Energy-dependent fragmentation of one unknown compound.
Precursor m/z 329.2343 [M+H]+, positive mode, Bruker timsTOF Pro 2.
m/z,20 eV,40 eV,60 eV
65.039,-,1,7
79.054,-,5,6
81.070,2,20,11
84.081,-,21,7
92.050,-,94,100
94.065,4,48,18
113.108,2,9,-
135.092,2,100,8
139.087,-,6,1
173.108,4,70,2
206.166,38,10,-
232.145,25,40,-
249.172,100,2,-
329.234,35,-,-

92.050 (C6H6N+) becomes the base peak at high energy, while 249.172 (C13H21N4O+) holds that role at low energy.
Q: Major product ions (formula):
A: 249.172 C13H21N4O+; 232.145 C13H18N3O+; 206.166 C12H20N3+; 173.108 C11H13N2+; 135.092 C8H11N2+; 94.065 C6H8N+; 92.050 C6H6N+; 84.081 C5H10N+
Q: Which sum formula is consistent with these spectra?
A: C19H28N4O
Q: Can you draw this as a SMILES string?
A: CN(Cc1cccnc1)CC1CCN(C(=O)NC2C=CCCC2)C1
Q: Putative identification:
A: N-(cyclohex-2-en-1-yl)-3-({methyl[(pyridin-3-yl)methyl]amino}methyl)pyrrolidine-1-carboxamide
